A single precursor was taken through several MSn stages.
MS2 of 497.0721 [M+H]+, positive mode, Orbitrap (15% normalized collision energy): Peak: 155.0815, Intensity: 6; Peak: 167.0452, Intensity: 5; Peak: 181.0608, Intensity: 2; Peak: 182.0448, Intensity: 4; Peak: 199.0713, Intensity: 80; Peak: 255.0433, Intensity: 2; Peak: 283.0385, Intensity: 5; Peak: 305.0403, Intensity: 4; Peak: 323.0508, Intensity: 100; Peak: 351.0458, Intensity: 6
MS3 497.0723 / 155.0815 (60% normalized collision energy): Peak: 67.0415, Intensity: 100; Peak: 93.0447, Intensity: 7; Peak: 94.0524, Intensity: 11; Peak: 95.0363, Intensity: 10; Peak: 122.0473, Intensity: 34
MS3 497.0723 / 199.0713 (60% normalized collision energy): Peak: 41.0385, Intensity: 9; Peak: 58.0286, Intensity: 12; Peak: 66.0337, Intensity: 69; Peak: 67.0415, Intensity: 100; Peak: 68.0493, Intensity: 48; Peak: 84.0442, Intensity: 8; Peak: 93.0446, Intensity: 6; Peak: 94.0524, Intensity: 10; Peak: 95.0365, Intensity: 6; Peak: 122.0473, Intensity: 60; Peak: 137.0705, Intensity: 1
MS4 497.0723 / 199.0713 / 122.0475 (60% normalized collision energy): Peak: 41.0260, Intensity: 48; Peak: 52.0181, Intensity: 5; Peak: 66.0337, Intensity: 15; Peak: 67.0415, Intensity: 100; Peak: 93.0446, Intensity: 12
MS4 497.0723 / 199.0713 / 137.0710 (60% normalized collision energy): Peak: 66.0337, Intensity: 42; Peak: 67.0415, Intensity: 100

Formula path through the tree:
C15H19F2N6O7S2+, minus C7H8F2N4O3S2 gives C8H11N2O4+, minus C2H5O3 gives C6H6N2O+
- What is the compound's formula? C15H18F2N6O7S2
- State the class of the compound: Amino acids, peptides, and analogues
- Structure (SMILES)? COC1(NC(=O)CSC(F)F)C(=O)N2C(C(=O)O)=C(CSc3nnnn3CCO)COC21
- Can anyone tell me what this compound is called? Flomoxef
